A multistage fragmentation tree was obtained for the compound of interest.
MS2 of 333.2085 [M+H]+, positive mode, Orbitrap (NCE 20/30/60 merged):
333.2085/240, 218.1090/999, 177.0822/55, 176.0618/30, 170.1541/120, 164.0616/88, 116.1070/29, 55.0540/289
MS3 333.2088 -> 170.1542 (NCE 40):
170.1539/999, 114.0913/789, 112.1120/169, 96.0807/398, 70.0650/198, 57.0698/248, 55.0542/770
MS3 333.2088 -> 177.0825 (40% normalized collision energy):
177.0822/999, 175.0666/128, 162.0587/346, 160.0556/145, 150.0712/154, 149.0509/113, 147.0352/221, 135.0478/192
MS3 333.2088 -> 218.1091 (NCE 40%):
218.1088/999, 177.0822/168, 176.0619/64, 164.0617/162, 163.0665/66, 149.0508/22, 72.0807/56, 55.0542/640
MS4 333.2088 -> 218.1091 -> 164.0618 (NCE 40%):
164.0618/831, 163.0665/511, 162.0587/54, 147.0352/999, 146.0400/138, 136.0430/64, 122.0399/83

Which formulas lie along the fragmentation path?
C18H26FN4O+ -(C8H6FN3)-> C10H20NO+
C18H26FN4O+ -(C6H13NO)-> C12H13FN3+ -(C4H6)-> C8H7FN3+
formula: C18H25FN4O
smiles: CC1CN(C(C)(C)CNc2ncnc3ccc(F)cc23)CC(C)O1
